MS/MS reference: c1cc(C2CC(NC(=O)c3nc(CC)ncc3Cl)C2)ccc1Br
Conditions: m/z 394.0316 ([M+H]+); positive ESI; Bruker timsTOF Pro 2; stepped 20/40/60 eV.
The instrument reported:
(81.057 0.050); (85.075 0.068); (102.013 0.103); (108.070 0.080); (115.052 0.048); (130.079 0.048); (137.075 0.050); (143.038 0.385); (148.087 0.115); (157.053 1.000); (184.064 0.496); (394.034 0.472).
CCS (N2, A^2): 200.3
